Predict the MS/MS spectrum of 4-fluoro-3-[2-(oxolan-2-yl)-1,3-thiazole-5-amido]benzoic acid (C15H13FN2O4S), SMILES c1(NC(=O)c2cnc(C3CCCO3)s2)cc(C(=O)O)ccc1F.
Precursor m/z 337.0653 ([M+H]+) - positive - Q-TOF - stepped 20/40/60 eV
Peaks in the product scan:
# M/Z abundance Ion
98.0062 71 C4H4NS+
123.0138 300 C6H5NS+
126.0372 34 C6H8NS+
136.0216 237 C7H6NS+
138.0373 223 C7H8NS+
152.0165 43 C7H6NOS+
154.0320 28 C7H8NOS+
164.0154 47 C8H6NOS+
194.0067 35
249.0128 31 C11H6FN2O2S+
267.0228 48 C14H7N2O2S+
307.0551 42 C14H12FN2O3S+
319.0551 396 C15H12FN2O3S+
337.0662 999 C15H14FN2O4S+
